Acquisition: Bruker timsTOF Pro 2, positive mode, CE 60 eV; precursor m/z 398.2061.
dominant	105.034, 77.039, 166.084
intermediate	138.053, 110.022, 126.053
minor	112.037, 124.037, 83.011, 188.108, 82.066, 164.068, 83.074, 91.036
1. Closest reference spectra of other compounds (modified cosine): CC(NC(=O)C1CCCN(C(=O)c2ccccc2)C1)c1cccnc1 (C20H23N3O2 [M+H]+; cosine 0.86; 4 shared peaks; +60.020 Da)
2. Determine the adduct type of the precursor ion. [M+H]+
3. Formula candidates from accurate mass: C17H36ClN3OS2 (0.0 ppm), C16H28N7O3P (-0.8 ppm), C20H26F3N3O2 (+2.8 ppm); 72 CHNOPSFCl formulas within 10 ppm
4. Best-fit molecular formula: C20H26F3N3O2
5. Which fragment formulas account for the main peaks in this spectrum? 166.084 C7H11F3N+, 138.053 C5H7F3N+, 126.053 C4H7F3N+, 110.022 C3H3F3N+, 105.034 C7H5O+
6. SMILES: O=C(NC1CCN(C(=O)c2ccccc2)CC1)C1CCCN(CC(F)(F)F)C1
